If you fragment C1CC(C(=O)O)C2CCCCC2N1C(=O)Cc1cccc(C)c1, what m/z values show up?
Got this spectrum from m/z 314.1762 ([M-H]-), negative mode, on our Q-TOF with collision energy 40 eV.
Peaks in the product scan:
	x=105.070 y=9 "C8H9-"
	x=131.050 y=2 "C9H7O-"
	x=182.119 y=100 "C10H16NO2-"
	x=270.186 y=19 "C18H24NO-"
